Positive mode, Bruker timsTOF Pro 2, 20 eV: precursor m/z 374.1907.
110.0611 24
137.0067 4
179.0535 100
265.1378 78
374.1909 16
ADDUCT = [M+H]+
FORMULA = C20H27N3O2S
PRECURSOR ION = C20H28N3O2S+
FRAGMENTS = 265.1378 C14H21N2OS+, 179.0535 C10H11OS+, 137.0067 C7H5OS+, 110.0611 C6H8NO+
SMILES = Cc1noc(C)c1CN1CCN(C(=O)c2ccc(SC(C)C)cc2)CC1
